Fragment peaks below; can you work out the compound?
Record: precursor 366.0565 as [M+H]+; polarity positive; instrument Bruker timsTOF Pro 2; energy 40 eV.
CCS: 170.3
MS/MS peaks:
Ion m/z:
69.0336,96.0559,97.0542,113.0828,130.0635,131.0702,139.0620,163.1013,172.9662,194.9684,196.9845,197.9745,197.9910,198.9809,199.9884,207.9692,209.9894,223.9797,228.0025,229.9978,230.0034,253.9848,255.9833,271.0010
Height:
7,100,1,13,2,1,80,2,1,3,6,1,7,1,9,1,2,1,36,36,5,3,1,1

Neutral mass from [M+H]+: 366.0565 - 1.0073 = 365.0492 Da.
Allowing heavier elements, C14H16BrN5O2 fits at +1.3 ppm (RDBE 9).
Fragment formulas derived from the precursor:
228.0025 C9H11BrNO+, loss of C5H6N4O
197.9910 C8H9BrN+, loss of C6H8N4O2
196.9845 C8H8BrN+, loss of C6H9N4O2
139.0620 C5H7N4O+, loss of C9H10BrNO
113.0828 C4H9N4+, loss of C10H8BrNO2
96.0559 C4H6N3+, loss of C10H11BrN2O2
69.0336 C4H5O+, loss of C10H12BrN5O
The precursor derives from rac-(2R,3R)-2-(5-bromopyridin-3-yl)-N-[2-(1H-1,2,4-triazol-5-yl)ethyl]oxolane-3-carboxamide (C14H16BrN5O2), SMILES O=C(NCCc1ncn[nH]1)C1CCOC1c1cncc(Br)c1.
